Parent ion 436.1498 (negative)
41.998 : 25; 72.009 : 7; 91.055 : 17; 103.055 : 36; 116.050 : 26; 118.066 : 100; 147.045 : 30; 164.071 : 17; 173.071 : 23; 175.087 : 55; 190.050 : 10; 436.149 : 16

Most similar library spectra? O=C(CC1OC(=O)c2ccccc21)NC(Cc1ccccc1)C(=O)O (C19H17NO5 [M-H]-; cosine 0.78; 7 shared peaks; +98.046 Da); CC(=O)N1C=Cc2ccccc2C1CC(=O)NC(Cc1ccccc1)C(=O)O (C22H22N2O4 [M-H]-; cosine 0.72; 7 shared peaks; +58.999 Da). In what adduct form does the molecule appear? [M-H]-. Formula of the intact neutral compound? C23H23N3O6. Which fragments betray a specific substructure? 41.998 = cyanate. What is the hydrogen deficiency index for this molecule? 14. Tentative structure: O(C)c1ccc(-c2ccc(=O)n(CC(=O)NC(Cc3ccccc3)C(=O)O)n2)cc1OC. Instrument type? Orbitrap ID-X, MSn scans merged into one pseudo-MS2. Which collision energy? NCE 20/30/40/60 merged.
